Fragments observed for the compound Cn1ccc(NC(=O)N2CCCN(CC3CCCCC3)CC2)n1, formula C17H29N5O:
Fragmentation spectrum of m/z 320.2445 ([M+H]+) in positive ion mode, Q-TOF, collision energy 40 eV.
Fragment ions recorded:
#1 197.2022:100
#2 195.1865:5
#3 195.1502:4
#4 169.1709:12
#5 154.1598:5
#6 140.1445:4
#7 126.1286:3
#8 124.0512:95
#9 101.1078:7
#10 97.1017:3
#11 96.0562:4
CCS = 179.6
